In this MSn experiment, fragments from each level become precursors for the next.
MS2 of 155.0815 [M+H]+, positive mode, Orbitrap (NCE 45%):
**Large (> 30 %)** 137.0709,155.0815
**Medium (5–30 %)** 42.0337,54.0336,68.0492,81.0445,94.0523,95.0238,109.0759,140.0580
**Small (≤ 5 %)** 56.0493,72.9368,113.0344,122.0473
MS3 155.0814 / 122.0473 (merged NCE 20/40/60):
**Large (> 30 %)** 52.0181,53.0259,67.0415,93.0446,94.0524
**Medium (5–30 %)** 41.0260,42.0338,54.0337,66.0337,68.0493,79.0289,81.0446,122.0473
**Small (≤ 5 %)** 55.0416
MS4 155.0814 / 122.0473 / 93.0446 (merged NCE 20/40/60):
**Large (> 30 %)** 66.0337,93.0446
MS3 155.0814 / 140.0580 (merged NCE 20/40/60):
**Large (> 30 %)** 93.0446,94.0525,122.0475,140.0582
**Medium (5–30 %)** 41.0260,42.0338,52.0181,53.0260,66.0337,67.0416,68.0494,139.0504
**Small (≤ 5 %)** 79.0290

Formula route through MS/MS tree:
C7H11N2O2+, minus CH5O gives C6H6N2O+, minus CHO gives C5H5N2+
C7H11N2O2+, minus CH3 gives C6H8N2O2+
Q: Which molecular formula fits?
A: C7H10N2O2
Q: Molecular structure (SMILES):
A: CCc1cc(C(=O)O)nn1C
